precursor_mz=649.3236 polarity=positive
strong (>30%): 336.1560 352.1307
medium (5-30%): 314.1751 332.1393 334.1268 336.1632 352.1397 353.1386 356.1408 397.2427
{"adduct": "[2M+Na]+", "neutral_mass": "313.1678", "formula": "C19H23NO3", "precursor_ion": "C38H46N2NaO6+", "fragments": "336.1560 C19H23NNaO3+", "rdbe": "9", "instrument": "Bruker timsTOF Pro 2", "collision_energy": "20 eV", "ccs": "243.0"}
